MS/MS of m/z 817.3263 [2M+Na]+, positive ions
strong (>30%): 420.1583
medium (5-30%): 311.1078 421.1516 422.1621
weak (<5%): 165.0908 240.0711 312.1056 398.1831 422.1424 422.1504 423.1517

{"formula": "C18H27N3O5S", "smiles": "C(=O)(c1ccc(S(=O)(=O)N(CC)CC)cc1)N(C)CC(=O)N1CCOCC1", "instrument": "Bruker timsTOF Pro 2", "collision_energy": "40 eV", "ccs": "284.9"}
